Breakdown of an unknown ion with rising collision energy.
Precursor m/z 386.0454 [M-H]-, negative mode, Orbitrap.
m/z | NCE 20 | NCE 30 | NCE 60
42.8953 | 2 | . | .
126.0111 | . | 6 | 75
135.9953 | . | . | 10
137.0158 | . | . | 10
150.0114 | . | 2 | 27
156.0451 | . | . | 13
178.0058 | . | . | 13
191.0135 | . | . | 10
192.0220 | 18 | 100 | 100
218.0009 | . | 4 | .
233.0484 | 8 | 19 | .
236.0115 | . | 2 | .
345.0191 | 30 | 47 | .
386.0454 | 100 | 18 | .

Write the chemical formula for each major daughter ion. 233.0484 C12H10ClN2O-, 178.0058 C9H5ClNO-, 150.0114 C8H5ClN-, 137.0158 C8H6Cl-, 135.9953 C7H3ClN-, 126.0111 C6H5ClN-
What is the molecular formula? C19H15Cl2N3O2
Output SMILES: c1(NC(=O)C(=CNc2ccc(Cl)cc2)c2cc(C)no2)ccc(Cl)cc1
What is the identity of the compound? CCMI
